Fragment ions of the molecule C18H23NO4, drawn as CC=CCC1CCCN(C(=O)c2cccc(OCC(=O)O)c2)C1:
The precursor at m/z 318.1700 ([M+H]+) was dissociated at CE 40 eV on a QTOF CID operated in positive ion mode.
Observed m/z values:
77.0389:2 93.0337:6 105.0338:3 109.0287:8 121.0288:5 151.0393:22 179.0344:100 204.1024:4
